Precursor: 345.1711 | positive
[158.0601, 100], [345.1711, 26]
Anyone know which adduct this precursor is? [M+H]+
Formula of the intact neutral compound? C21H20N4O
Main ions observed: 158.0601 C10H8NO+
Enter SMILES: Cn1cc(C(=O)N2CCCC2c2nc3ccccc3[nH]2)c2ccccc21
Instrument: Orbitrap ID-X
Which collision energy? 20% (normalized)
